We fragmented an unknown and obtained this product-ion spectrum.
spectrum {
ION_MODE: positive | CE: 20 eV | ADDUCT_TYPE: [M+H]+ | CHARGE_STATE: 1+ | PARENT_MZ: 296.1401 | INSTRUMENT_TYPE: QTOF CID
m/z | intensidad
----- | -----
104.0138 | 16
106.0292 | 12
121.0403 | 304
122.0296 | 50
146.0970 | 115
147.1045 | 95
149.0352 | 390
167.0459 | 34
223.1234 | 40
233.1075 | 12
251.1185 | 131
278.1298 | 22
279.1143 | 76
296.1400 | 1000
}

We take [M+H]+, so the intact neutral weighs 296.1401 - 1.0073 = 295.1328 Da.
Candidates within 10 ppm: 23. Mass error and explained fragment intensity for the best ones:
C14H18FN3O3 -1.3 ppm, 92%
C17H17N3O2 +2.5 ppm, 94%
C14H21N3O2S -8.9 ppm, 72%
Parsimony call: C17H17N3O2 (+2.5 ppm, RDBE 11) beats C14H18FN3O3, which covers the fragments equally but needs more heteroatom kinds.
Observed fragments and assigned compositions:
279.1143 C17H15N2O2+, loss of ammonia (H3N)
251.1185 C16H15N2O+, loss of formamide (or NH3 + CO) (CH3NO)
223.1234 C15H15N2+, loss of C2H3NO2
149.0352 C7H5N2O2+, loss of C10H13N
147.1045 C10H13N+, loss of C7H5N2O2
146.0970 C10H12N+, loss of C7H6N2O2
121.0403 C6H5N2O+, loss of C11H13NO
Identified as CCc1cccc2c1N(C(=O)c1cccc(C(N)=O)n1)CC2 (molecular formula C17H17N3O2).
